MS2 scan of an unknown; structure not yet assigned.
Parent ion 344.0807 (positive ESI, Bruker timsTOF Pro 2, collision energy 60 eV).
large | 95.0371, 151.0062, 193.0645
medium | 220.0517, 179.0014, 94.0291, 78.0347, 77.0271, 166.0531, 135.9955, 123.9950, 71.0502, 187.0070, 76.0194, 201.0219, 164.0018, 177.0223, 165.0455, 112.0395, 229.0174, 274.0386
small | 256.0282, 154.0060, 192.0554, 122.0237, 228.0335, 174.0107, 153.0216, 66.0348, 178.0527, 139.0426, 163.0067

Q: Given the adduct [M+H]+, what is the neutral mass? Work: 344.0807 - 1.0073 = 343.0734 Da.
93 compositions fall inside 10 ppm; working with C17H14ClN3O3 (+3.1 ppm; RDBE 12).
How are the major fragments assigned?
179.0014 C8H4ClN2O+, loss of C9H11NO2
151.0062 C7H4ClN2+, loss of C10H11NO3
135.9955 C7H3ClN+, loss of C10H12N2O3
123.9950 C6H3ClN+, loss of C11H12N2O3
94.0291 C5H4NO+, loss of C12H11ClN2O2
78.0347 C5H4N+, loss of C12H11ClN2O3
77.0271 C5H3N+, loss of C12H12ClN2O3
Structural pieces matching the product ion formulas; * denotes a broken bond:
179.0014 *C(=O)Nc1ccc(C#N)c(Cl)c1
151.0062 *Nc1ccc(C#N)c(Cl)c1
135.9955 *c1ccc(C#N)c(Cl)c1
123.9950 *Nc1ccc(*)c(Cl)c1
Hit: N-(3-chloro-4-cyanophenyl)-2-(oxolan-3-yloxy)pyridine-4-carboxamide, C17H14ClN3O3, N#Cc1ccc(NC(=O)c2ccnc(OC3CCOC3)c2)cc1Cl
